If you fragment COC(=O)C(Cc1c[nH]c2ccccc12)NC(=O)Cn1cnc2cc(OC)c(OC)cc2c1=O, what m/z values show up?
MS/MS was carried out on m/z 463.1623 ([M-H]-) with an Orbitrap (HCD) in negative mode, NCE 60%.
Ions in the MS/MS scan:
Ion m/z	Relative	annotation
41.9980	3	CNO-
96.0082	3
98.9953	5
147.0191	2
148.0394	3
161.0341	2
162.0185	4
175.0136	22
189.0291	23
190.0369	100
204.0523	12
205.0603	31
286.0453	3
